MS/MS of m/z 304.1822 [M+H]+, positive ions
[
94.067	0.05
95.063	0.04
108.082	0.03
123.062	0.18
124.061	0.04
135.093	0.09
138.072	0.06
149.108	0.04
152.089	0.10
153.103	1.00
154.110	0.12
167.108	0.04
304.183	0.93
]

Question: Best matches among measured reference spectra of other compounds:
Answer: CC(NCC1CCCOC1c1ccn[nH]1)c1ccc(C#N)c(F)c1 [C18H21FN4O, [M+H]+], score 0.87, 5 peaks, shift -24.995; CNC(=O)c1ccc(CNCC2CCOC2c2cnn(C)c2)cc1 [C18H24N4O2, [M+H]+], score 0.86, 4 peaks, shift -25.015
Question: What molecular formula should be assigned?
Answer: C17H22FN3O
Question: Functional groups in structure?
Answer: secondary amine; benzene ring; pyrazole; aryl fluoride
Question: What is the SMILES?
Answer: CC(NCC1CCOC1c1cnn(C)c1)c1cccc(F)c1
Question: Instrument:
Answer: Bruker timsTOF Pro 2
Question: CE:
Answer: 20 eV
Question: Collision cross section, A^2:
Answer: 167.3
